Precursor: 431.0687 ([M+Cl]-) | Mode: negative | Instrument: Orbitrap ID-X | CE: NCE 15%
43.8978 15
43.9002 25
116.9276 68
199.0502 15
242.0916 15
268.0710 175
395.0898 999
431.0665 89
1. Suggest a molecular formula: C20H17ClN4O3
2. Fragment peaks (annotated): 395.0898 C20H16ClN4O3-
3. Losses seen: ClH (hydrogen chloride) to 395.0898
4. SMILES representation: O=C(Cn1c(=O)cnc2cc(C(=O)NC3CC3)ccc21)Nc1ccc(Cl)cc1
